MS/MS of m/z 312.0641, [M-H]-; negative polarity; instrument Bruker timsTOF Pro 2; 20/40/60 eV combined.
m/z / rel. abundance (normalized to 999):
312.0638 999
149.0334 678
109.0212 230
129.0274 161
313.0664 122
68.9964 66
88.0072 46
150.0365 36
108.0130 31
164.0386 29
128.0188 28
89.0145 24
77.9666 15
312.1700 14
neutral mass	313.0708
precursor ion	C10H13F3N3O3S-
fragments	149.0334 C5H4F3N2-, 129.0274 C5H3F2N2-, 109.0212 C5H2FN2-, 108.0130 C2H6NO2S-, 68.9964 CF3-
formula	C10H14F3N3O3S
rdbe	4
groups	sulfonamide; pyrazole; trifluoromethyl
name	N-(3-methyloxolan-3-yl)-1-(2,2,2-trifluoroethyl)-1H-pyrazole-4-sulfonamide
smiles	CC1(NS(=O)(=O)c2cnn(CC(F)(F)F)c2)CCOC1
